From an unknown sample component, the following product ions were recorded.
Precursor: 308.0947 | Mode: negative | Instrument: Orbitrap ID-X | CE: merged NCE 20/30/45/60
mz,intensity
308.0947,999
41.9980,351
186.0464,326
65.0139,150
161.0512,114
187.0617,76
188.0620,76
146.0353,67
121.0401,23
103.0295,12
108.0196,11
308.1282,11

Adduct [M-H]- -> M = 308.0947 + 1.0073 = 309.1020 Da
Elemental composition C16H12FN5O (-2.0 ppm, RDBE 13), picked from 21 formulas within 5 ppm.
My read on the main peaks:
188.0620 C10H7FN3-, loss of C6H4N2O
186.0464 C10H5FN3-, loss of C6H6N2O
161.0512 C9H6FN2-, loss of C7H5N3O
146.0353 C7H4N3O-, loss of C9H7FN2
65.0139 C3HN2-, loss of C13H10FN3O
41.9980 CNO-, loss of C15H11FN4; cyanate
Fragment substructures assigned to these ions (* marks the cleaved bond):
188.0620 *N=Cc1cn[nH]c1-c1ccc(F)cc1
186.0464 *N=Cc1cn[nH]c1-c1ccc(F)cc1
161.0512 *c1cn[nH]c1-c1ccc(F)cc1
146.0353 *C=NNC(=O)c1ccncc1
The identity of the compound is O=C(NN=Cc1cn[nH]c1-c1ccc(F)cc1)c1ccncc1, formula C16H12FN5O.
